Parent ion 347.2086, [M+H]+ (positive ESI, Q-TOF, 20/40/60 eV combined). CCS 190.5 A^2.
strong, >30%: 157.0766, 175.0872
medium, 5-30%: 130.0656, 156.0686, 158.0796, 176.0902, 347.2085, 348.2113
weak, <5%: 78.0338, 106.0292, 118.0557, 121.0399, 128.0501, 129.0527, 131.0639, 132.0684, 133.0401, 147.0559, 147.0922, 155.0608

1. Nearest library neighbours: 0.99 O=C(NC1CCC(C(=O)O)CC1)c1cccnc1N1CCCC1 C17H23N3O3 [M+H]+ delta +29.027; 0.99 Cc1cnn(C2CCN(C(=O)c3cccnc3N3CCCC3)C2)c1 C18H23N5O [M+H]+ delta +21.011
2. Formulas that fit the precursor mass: C18H26N4O3 (+2.4 ppm), C14H30F3N2O2P (+4.7 ppm), C15H30N4O3S (-7.3 ppm), C13H24F2N8O (-8.1 ppm); 26 CHNOPSFCl formulas within 10 ppm
3. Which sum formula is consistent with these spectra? C18H26N4O3
4. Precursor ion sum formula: C18H27N4O3+
5. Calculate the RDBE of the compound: 8
6. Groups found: amide, carbamate, pyridine, piperidine, pyrrolidine
7. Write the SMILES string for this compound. CCOC(=O)N1CCC(NC(=O)c2cccnc2N2CCCC2)CC1
